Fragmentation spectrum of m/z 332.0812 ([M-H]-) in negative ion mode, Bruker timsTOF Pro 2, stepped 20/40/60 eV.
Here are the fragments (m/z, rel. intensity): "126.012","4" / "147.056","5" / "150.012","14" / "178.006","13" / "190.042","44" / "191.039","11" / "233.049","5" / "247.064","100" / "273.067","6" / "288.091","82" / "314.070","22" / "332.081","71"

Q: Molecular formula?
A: C16H16ClN3O3
Q: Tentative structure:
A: Cc1nn(-c2ccc(Cl)cc2)cc1C(=O)N(CC(=O)O)C1CC1
